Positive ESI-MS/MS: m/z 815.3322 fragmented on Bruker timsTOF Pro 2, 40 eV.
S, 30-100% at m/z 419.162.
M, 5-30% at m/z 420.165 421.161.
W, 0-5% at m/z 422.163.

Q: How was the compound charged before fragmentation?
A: [2M+Na]+
Q: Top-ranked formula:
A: C19H28N2O5S
